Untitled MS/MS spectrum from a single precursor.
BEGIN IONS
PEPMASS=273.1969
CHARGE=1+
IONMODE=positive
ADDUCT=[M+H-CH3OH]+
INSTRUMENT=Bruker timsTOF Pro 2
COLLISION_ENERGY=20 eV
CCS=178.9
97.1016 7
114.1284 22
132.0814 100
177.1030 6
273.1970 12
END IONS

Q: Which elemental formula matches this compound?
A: C18H28N2O2
Q: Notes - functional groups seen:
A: amide, methoxy, aniline nitrogen, benzene ring
Q: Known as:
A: 2-{[3-(1-methoxyethyl)phenyl]amino}-N-(2-methylcyclohexyl)acetamide
Q: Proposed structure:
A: COC(C)c1cccc(NCC(=O)NC2CCCCC2C)c1
